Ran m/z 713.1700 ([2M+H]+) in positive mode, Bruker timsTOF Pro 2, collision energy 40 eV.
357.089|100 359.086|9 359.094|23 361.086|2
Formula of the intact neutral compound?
C15H18Cl2N4O2
What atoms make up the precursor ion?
C30H37Cl4N8O4+
